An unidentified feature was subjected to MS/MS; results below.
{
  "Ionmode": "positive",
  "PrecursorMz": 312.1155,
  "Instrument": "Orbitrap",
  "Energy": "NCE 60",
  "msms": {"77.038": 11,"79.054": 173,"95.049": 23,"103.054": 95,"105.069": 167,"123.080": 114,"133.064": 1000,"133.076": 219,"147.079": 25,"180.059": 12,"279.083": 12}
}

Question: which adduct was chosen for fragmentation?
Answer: [M+H]+
Question: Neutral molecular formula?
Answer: C17H17N3OS
Question: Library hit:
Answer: 4-ETHYL-N-[2-METHYL-5-(1H-PYRAZOL-5-YL)THIOPHEN-3-YL]BENZAMIDE
Question: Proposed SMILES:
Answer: CCc1ccc(C(=O)Nc2cc(-c3ccn[nH]3)sc2C)cc1
